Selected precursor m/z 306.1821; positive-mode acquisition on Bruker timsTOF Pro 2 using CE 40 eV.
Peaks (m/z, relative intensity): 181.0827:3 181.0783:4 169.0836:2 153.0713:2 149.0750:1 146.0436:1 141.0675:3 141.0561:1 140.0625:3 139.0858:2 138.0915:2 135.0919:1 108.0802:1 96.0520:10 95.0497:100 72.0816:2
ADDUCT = [M+H]+
FORMULA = C16H23N3O3
PRECURSOR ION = C16H24N3O3+
FRAGMENTS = 141.0675 C6H9N2O2+; 95.0497 C6H7O+
RDBE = 7
GROUPS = tertiary amine; furan; pyrimidine
SMILES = n1(C)c(=O)cc(CN(Cc2ccc(C)o2)C(C)C)n(C)c1=O
